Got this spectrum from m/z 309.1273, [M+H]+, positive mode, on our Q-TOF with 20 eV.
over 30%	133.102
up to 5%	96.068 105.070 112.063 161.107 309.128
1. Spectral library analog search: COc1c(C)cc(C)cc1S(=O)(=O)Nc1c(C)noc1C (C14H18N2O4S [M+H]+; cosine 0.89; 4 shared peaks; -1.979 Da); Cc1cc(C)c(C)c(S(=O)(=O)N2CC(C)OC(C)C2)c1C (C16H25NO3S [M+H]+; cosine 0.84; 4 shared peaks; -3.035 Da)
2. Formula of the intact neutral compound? C15H20N2O3S
3. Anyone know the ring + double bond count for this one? 7
4. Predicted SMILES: Cc1cc(C)c(C)c(S(=O)(=O)Nc2c(C)noc2C)c1C
